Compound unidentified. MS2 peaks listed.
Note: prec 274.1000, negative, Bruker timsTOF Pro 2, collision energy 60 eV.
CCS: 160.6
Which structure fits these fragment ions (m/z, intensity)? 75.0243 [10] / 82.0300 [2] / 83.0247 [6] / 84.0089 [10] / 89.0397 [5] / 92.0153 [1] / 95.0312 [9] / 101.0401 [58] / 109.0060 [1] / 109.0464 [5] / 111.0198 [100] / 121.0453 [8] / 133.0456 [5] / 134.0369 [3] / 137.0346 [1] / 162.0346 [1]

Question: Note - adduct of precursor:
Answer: [M-H]-
Question: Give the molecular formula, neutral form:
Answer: C14H14FN3O2
Question: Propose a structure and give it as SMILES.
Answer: N#CCCC1NC(=O)C(Cc2cccc(F)c2)NC1=O
Question: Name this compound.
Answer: 3-{5-[(3-fluorophenyl)methyl]-3,6-dioxopiperazin-2-yl}propanenitrile
